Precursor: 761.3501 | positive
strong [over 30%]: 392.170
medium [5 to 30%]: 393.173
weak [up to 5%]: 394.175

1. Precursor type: [2M+Na]+
2. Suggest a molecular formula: C19H23N5O3
3. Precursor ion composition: C38H46N10NaO6+
4. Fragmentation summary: 392.170 C19H23N5NaO3+
5. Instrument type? Bruker timsTOF Pro 2
6. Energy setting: 60 eV
7. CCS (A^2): 268.0
